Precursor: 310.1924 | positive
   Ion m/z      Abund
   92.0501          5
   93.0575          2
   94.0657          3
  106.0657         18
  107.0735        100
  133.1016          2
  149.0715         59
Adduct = [M+H]+
Candidate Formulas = C17H28NO2P (-2.1 ppm), C19H23N3O (+3.3 ppm), C13H25F2N3O3 (-4.1 ppm); 14 CHNOPSFCl formulas within 10 ppm
Formula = C19H23N3O
Rdbe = 10
Name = 6,8-dimethyl-N-[(6-methylpyridin-3-yl)methyl]-1,2,3,4-tetrahydroisoquinoline-2-carboxamide
Smiles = Cc1cc(C)c2c(c1)CCN(C(=O)NCc1ccc(C)nc1)C2
Instrument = Bruker timsTOF Pro 2
Collision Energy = 60 eV
Ccs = 180.0
